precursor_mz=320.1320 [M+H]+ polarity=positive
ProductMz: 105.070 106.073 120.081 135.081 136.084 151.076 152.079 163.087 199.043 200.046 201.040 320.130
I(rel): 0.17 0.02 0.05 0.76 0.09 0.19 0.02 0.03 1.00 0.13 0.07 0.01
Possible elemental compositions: C17H19ClFN3 (-1.3 ppm), C17H21NO3S (+1.6 ppm), C14H23Cl2N3O (+9.1 ppm); 41 CHNOPSFCl formulas within 10 ppm
What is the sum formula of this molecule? C17H21NO3S
What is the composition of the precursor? C17H22NO3S+
Interpreted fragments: 199.043 C9H11O3S+, 135.081 C9H11O+, 105.070 C8H9+
Structural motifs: methoxy; sulfonamide; benzene ring
Translate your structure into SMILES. c1(S(=O)(=O)NCCc2ccccc2)cc(C)c(OC)cc1C
Which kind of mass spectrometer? Bruker timsTOF Pro 2
Energy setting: 20 eV
CCS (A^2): 171.7
